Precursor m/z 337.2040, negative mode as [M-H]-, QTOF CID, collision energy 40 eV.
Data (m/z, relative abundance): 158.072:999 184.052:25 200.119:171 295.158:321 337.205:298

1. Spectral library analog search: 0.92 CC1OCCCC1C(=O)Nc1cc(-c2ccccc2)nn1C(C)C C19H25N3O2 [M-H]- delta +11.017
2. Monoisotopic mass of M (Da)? 338.2107
3. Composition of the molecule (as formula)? C20H26N4O
4. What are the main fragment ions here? 295.158 C17H19N4O-, 200.119 C12H14N3-, 158.072 C9H8N3-
5. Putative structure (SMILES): CC(C)n1nc(-c2ccccc2)cc1NC(=O)C1CC2CCC1NC2
